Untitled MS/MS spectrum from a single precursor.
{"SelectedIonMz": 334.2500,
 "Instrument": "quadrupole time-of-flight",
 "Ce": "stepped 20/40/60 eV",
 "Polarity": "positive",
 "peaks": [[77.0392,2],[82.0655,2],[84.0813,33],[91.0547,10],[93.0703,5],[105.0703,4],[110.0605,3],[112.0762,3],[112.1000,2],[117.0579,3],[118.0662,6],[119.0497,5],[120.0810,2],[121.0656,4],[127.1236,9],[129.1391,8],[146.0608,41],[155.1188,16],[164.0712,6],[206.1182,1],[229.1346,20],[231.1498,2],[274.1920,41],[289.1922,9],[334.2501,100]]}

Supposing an [M+H]+ ion, M works out to 334.2500 - 1.0073 = 333.2427 Da.
Entry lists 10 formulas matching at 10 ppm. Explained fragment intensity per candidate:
C16H32FN3O3 -0.1 ppm, 31%
C19H31N3O2 +3.3 ppm, 89%
C14H32ClN7 +5.9 ppm, 37%
C12H28FN9O +7.9 ppm, 62%
With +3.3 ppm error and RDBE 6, C19H31N3O2 fits the fragments better than the alternatives.
Fragments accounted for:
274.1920 C16H24N3O+, loss of C3H8O
229.1346 C14H17N2O+, loss of C5H15NO
155.1188 C8H15N2O+, loss of C11H17NO
146.0608 C9H8NO+, loss of C10H24N2O
84.0813 C5H10N+, loss of C14H22N2O2; tetrahydropyridinium (piperidine type)
Putative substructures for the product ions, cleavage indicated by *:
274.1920 *Cc1ccccc1CNC(=O)N1CCCC(N(C)C)C1
229.1346 *Cc1ccccc1CNC(=O)N1CCCC(*)C1
155.1188 *C(=O)N1CCCC(N(C)C)C1
146.0608 *Cc1ccccc1CNC(*)=O
In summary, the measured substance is CC(C)OCc1ccccc1CNC(=O)N1CCCC(N(C)C)C1, of composition C19H31N3O2.
